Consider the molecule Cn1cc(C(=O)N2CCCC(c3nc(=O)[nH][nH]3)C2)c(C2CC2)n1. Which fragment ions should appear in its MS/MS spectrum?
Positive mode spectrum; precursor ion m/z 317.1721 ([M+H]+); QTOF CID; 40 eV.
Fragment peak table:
**tall (over 30%)** 121.0766 [C7H9N2+] / 149.0716 [C8H9N2O+]
**medium (5 to 30%)** 80.0502 [C5H6N+] / 93.0458 [C5H5N2+] / 94.0656 [C6H8N+] / 108.0451 [C6H6NO+]
**short (up to 5%)** 93.0574 [C6H7N+] / 104.0494 [C7H6N+] / 105.0456 [C6H5N2+] / 106.0529 [C6H6N2+]
